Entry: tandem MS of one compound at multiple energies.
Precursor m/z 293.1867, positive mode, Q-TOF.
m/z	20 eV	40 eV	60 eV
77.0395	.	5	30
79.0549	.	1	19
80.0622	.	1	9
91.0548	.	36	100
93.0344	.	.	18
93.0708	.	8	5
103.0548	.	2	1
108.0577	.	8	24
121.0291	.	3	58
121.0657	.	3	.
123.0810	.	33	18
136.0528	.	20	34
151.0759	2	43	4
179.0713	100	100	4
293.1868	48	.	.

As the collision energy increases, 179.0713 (C10H11O3+) gives way to 91.0548 (C7H7+) as the dominant ion.
Question: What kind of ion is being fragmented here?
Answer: [M+H]+
Question: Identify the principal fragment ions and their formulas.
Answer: 179.0713 C10H11O3+; 151.0759 C9H11O2+; 136.0528 C8H8O2+; 123.0810 C8H11O+; 108.0577 C7H8O+; 93.0344 C6H5O+; 91.0548 C7H7+; 79.0549 C6H7+
Question: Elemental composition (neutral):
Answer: C16H24N2O3
Question: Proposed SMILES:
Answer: CNCC1CCN(C(=O)c2cc(OC)c(C)c(OC)c2)C1
